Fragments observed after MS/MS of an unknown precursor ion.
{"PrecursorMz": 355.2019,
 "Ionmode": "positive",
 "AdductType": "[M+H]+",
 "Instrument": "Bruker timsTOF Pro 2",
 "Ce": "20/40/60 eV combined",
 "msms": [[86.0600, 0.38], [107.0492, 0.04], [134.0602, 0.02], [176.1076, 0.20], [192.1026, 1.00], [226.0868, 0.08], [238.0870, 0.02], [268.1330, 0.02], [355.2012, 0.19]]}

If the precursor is [M+H]+, then M = 355.2019 - 1.0073 = 354.1946 Da.
Candidate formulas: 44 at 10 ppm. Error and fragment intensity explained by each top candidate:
C21H26N2O3 +0.8 ppm, 100%
C14H26N8OS -1.1 ppm, 100%
C16H27ClN6O +3.2 ppm, 100%
C15H27N6O2P +3.7 ppm, 94%
C14H23FN8O2 +5.1 ppm, 96%
Tie-break: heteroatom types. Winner C21H26N2O3 (+0.8 ppm, RDBE 10); runner-up C14H26N8OS needs more element kinds.
Here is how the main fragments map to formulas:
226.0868 C14H12NO2+, loss of C7H15NO
192.1026 C11H14NO2+, loss of C10H13NO
176.1076 C11H14NO+, loss of C10H13NO2
107.0492 C7H7O+, loss of C14H20N2O2; hydroxybenzyl
86.0600 C4H8NO+, loss of C17H19NO2
Each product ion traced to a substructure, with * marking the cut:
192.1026 *Cc1ccc(OCC(=O)NCC)cc1
176.1076 *CN1CC(C)(C)Oc2ccccc21
86.0600 *CC(=O)NCC
We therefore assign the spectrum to CCNC(=O)COc1ccc(CN2CC(C)(C)Oc3ccccc32)cc1, a compound of formula C21H26N2O3.
